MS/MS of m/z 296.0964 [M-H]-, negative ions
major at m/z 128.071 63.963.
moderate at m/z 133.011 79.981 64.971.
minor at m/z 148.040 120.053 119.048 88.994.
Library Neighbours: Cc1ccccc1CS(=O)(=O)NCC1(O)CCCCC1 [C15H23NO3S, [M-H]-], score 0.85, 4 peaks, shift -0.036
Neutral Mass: 297.1035
Candidate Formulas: C14H19NO4S (+0.7 ppm), C10H18F2N3O3P (-5.7 ppm), C14H16FNO5 (+8.2 ppm), C10H15N7O2S (+9.7 ppm); 33 CHNOPSFCl formulas within 10 ppm
Formula: C14H19NO4S
Precursor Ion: C14H18NO4S-
Fragments: 128.071 C6H10NO2-; 79.981 H2NO2S-; 64.971 HO2S-; 63.963 O2S-
Smiles: C(CS(=O)(=O)N1CCC(C(=O)O)CC1)c1ccccc1
Instrument: Bruker timsTOF Pro 2
Collision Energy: 60 eV
Ccs: 179.5
